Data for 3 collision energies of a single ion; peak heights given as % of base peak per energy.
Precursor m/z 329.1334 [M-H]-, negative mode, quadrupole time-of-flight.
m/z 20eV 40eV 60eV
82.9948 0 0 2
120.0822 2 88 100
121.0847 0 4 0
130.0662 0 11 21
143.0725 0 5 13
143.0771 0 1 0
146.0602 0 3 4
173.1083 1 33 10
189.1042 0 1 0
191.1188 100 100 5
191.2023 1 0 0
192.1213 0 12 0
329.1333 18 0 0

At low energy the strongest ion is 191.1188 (C11H15N2O-), but at high energy 120.0822 (C8H10N-) outgrows it.
Fragments	191.1188 C11H15N2O-; 173.1083 C11H13N2-; 143.0725 C10H9N-; 130.0662 C9H8N-; 120.0822 C8H10N-
Formula	C18H22N2O2S
Smiles	Cc1cccc(C)c1NC(=O)CN(C)C(=O)CCc1cccs1
